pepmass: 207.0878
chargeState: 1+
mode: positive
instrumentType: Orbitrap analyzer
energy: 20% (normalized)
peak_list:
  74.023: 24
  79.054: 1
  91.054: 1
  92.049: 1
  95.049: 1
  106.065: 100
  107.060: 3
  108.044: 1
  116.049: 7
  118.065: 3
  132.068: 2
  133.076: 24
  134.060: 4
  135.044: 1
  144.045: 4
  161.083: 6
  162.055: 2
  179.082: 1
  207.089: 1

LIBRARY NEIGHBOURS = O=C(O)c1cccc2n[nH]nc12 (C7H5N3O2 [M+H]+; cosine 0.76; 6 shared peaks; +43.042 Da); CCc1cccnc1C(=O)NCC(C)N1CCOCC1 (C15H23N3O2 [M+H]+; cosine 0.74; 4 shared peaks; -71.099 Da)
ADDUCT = [M+H]+
NEUTRAL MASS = 206.0804
FORMULA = C9H10N4O2
PRECURSOR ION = C9H11N4O2+
NAME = 4-Azido-L-phenylalanine
SMILES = [N-]=[N+]=Nc1ccc(CC(N)C(=O)O)cc1
